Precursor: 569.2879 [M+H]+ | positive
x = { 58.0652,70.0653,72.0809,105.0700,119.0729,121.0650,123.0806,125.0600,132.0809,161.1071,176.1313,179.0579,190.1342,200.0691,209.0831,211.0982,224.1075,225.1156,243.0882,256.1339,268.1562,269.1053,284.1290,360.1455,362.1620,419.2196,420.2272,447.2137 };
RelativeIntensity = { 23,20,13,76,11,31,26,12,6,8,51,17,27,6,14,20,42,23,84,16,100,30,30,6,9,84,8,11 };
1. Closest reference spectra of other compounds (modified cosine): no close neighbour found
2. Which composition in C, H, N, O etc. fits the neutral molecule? C32H36N6O4
3. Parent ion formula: C32H37N6O4+
4. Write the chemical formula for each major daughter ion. 419.2196 C23H27N6O2+; 268.1562 C15H18N5+; 243.0882 C12H11N4O2+; 176.1313 C11H16N2+; 105.0700 C8H9+
5. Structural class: Diazinanes / Piperazines
6. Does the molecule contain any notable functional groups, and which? methoxy, tertiary amine, aniline nitrogen, carbamate, benzene ring, piperazine, pyrimidine
7. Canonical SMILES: COc1ccc(N(C(=O)Oc2c(C)cccc2C)c2ccnc(Nc3ccc(N4CCN(C)CC4)cc3)n2)c(OC)c1
8. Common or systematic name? WH-4-023
9. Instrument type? Orbitrap ID-X
10. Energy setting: NCE 45
